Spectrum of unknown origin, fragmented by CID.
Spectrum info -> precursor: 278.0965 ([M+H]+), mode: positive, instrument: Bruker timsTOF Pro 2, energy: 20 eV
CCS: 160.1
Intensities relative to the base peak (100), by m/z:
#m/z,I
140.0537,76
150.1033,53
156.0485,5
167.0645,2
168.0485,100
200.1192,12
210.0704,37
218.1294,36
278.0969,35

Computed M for [M+H]+: 278.0965 - 1.0073 = 277.0892
10 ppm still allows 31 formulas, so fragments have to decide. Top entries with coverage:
C10H16FN3O3S -1.5 ppm, 85%
C13H15N3O2S +2.6 ppm, 100%
C11H20NO3PS -3.3 ppm, 56%
C12H20ClNO2S -4.0 ppm, 56%
C10H19N3O2S2 -9.5 ppm, 74%
best_formula=C13H15N3O2S ppm_error=+2.6 rdbe=8
Product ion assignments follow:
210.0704 C9H12N3OS+, loss of C4H4O
168.0485 C8H10NOS+, loss of C5H6N2O
156.0485 C7H10NOS+, loss of C6H6N2O
140.0537 C7H10NS+, loss of C6H6N2O2
The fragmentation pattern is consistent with n1oc(C2CC2)nc1Cn1c2c(sc1=O)CCCC2, formula C13H15N3O2S.
